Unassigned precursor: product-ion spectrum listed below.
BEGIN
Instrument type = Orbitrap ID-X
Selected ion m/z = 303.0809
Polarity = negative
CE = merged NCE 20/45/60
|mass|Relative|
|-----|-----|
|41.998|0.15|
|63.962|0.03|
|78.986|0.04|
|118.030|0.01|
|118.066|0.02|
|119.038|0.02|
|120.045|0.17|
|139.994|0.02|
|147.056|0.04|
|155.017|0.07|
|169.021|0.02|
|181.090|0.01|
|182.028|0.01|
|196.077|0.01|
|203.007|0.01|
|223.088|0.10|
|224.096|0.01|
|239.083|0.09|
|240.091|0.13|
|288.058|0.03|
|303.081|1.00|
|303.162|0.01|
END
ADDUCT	[M-H]-
FORMULA	C15H16N2O3S
GROUPS	amide, sulfone, aniline nitrogen, benzene ring
SMILES	CS(=O)(=O)c1ccc(NCc2ccc(C(N)=O)cc2)cc1
